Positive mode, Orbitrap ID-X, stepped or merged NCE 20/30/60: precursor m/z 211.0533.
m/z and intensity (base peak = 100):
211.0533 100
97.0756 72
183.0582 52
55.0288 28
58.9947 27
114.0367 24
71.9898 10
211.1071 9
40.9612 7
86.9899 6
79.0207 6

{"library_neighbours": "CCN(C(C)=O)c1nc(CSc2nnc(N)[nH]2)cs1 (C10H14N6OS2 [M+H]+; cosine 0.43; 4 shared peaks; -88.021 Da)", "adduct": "[M+H-H2O]+", "formula": "C9H12N2O3S", "neutral_losses": "CO (carbon monoxide) to 183.0582", "smiles": "O=C(O)CC1SC(N2CCCC2)=NC1=O"}
